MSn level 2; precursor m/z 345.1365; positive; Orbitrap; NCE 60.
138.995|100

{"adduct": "[M+H]+", "formula": "C19H21ClN2O2", "fragments": "138.995 C7H4ClO+", "smiles": "C(=O)(c1ccc(Cl)cc1)N1CCCC(COc2ccnc(C)c2)C1"}
